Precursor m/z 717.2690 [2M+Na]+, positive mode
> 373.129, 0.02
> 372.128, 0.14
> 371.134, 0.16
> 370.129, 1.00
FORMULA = C18H22ClN3O2
INSTRUMENT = Bruker timsTOF Pro 2
COLLISION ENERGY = 40 eV
CCS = 264.7
